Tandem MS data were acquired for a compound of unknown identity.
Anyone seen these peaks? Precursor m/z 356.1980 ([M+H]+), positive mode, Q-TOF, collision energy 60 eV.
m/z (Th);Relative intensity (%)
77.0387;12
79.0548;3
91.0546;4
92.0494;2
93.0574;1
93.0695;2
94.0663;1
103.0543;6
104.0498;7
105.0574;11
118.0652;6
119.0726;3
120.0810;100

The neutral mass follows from [M+H]+ as 356.1980 - 1.0073 = 355.1907 Da.
42 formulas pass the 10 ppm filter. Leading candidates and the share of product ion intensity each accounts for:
C17H26FN3O4 0.0 ppm, 100%
C20H25N3O3 +3.2 ppm, 100%
C18H22FN7 -3.8 ppm, 100%
C20H25F4N -4.5 ppm, 100%
C25H25NO -8.1 ppm, 100%
Fragment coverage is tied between C20H25N3O3 and C18H22FN7; the assignment is C20H25N3O3 (+3.2 ppm, RDBE 10).
Working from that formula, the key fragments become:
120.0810 C8H10N+, loss of C12H16N2O3
105.0574 C7H7N+, loss of C13H19N2O3
104.0498 C7H6N+, loss of C13H20N2O3
103.0543 C8H7+, loss of C12H19N3O3
77.0387 C6H5+, loss of C14H21N3O3; phenyl
The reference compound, Cc1ccoc1C(=O)NC1CCN(C(=O)CN(C)c2ccccc2)CC1, has the formula C20H25N3O3.
